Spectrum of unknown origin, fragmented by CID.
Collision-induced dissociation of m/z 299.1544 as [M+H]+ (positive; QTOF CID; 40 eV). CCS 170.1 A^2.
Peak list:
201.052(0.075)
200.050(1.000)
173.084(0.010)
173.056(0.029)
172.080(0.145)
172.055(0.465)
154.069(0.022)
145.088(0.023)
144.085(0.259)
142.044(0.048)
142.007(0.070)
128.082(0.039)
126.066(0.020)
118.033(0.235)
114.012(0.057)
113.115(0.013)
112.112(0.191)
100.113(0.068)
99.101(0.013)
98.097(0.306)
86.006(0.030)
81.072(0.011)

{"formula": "C13H22N4O2S", "smiles": "COCCn1cnnc1SCC(=O)N1CCCC(C)C1", "name": "2-{[4-(2-methoxyethyl)-4H-1,2,4-triazol-3-yl]sulfanyl}-1-(3-methylpiperidin-1-yl)ethan-1-one"}
